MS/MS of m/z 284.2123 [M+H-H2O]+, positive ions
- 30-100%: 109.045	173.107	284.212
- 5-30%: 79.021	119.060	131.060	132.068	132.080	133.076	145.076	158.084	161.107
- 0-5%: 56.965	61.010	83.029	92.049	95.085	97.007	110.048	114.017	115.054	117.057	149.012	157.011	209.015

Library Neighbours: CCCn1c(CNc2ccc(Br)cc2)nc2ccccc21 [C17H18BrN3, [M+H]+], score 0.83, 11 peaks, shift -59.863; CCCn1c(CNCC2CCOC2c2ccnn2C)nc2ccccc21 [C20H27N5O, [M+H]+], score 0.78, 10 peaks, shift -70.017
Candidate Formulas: C18H27N3O (+0.6 ppm), C8H25F2N9O (+1.9 ppm), C15H28FN3O2 (-3.2 ppm), C13H27F4N3 (+4.9 ppm), C16H32NO2P (-4.9 ppm)
Formula: C18H27N3O
Fragments: 173.107 C11H13N2+; 145.076 C9H9N2+; 133.076 C8H9N2+; 132.068 C8H8N2+; 131.060 C8H7N2+
Groups: alcohol, secondary amine, benzene ring, imidazole
Smiles: CCCn1c(CNCC2(O)CCCCC2)nc2ccccc21
Instrument: Orbitrap ID-X
Collision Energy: stepped or merged NCE 20/30/60
